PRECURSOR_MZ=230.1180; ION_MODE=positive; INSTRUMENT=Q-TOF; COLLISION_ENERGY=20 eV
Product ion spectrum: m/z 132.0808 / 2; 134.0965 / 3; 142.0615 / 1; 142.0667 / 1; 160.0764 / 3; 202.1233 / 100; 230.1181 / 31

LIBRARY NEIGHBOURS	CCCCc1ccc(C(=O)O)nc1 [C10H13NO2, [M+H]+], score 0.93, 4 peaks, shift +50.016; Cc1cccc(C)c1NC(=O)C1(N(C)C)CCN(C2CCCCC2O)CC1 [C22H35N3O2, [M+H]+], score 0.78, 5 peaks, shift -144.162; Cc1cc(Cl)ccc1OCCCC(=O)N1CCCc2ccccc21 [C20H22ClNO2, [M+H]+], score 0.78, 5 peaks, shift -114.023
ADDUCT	[M+H-CH3OH]+
CANDIDATE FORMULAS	C15H19NO3 (+1.7 ppm), C13H21F2NS (+2.5 ppm), C12H20FNO4 (-2.7 ppm), C8H16FN7O2 (+7.6 ppm), C13H16FN5 (-7.8 ppm); 9 CHNOPSFCl formulas within 10 ppm
FORMULA	C15H19NO3
PRECURSOR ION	C14H16NO2+
RDBE	7
SMILES	COC(=O)CCCC(=O)N1CCc2c(C)cccc21
